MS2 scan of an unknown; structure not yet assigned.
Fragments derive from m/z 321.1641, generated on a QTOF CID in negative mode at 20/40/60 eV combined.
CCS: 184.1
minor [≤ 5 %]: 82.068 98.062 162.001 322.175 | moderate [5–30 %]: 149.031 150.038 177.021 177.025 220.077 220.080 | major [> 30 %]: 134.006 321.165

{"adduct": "[M-H]-", "precursor_ion": "C17H25N2O2S-", "formula": "C17H26N2O2S", "rdbe": "6", "smiles": "CC(C)Sc1ccc(C(C)NC(=O)N2CCCC(O)C2)cc1", "name": "3-hydroxy-N-{1-[4-(propan-2-ylsulfanyl)phenyl]ethyl}piperidine-1-carboxamide"}
